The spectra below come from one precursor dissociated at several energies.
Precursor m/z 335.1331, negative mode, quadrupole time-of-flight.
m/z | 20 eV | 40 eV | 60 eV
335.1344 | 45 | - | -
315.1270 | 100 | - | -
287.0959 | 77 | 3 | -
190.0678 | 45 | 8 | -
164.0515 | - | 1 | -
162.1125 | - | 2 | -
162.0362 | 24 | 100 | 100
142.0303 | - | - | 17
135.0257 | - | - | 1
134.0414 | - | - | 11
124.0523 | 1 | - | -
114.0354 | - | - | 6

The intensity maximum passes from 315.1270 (C16H16FN4O2-) at low energy to 162.0362 (C9H5FNO-) at high energy.
1. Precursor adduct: [M-H]-
2. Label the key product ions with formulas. 315.1270 C16H16FN4O2-, 287.0959 C14H12FN4O2-, 190.0678 C11H9FNO-, 162.0362 C9H5FNO-
3. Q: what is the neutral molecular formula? C16H18F2N4O2
4. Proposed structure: O=C(NCCCc1nc(=O)[nH][nH]1)C1(c2ccc(F)cc2F)CCC1
